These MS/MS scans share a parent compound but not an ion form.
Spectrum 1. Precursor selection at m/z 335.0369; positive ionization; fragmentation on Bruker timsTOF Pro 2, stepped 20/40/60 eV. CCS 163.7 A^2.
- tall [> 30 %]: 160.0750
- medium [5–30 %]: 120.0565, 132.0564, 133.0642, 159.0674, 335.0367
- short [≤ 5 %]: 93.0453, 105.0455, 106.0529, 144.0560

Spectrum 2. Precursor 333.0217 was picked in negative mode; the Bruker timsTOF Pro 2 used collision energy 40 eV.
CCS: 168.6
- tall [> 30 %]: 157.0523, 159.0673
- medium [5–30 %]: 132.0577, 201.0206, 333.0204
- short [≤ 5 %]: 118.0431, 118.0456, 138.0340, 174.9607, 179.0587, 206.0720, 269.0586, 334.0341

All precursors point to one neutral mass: 334.0296 from 335.0369 as [M+H]+; 334.0290 from 333.0217 as [M-H]-.
1. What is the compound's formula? C14H11ClN4O2S
2. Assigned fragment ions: from the [M-H]- precursor, 174.9607 C6H4ClO2S-, 159.0673 C8H7N4-, 157.0523 C8H5N4-
3. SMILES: O=S(=O)(Nc1cccnc1-n1cccn1)c1ccccc1Cl
4. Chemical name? 2-chloro-N-[2-(1H-pyrazol-1-yl)pyridin-3-yl]benzene-1-sulfonamide
